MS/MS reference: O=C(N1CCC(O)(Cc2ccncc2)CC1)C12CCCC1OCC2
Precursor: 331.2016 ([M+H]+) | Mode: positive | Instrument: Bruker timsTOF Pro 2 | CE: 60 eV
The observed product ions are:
MAJOR (above 30% of base peak): 94.0654 [C6H8N+] | MODERATE (5-30%): 78.0345 [C5H4N+],83.0859 [C6H11+],93.0601 | MINOR (below 5%): 77.0388 [C6H5+],79.0410,91.0546 [C7H7+],92.0494 [C6H6N+],111.0813 [C7H11O+],132.0813 [C9H10N+],146.0972 [C10H12N+]
CCS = 190.2
